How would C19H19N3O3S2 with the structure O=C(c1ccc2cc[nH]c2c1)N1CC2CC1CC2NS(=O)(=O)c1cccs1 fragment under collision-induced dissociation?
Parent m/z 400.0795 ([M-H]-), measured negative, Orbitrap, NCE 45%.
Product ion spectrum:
257.042:100 400.081:20 300.082:10 159.056:7 336.119:7 63.962:6 161.969:4
